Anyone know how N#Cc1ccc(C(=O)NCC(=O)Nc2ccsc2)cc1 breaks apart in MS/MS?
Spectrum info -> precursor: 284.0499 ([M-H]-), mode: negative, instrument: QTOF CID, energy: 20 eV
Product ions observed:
{"peak_list": [[284.0500, 100], [185.0364, 36], [181.0079, 28], [159.0559, 15], [102.0349, 13], [141.0462, 9]]}
Collision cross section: 174.9
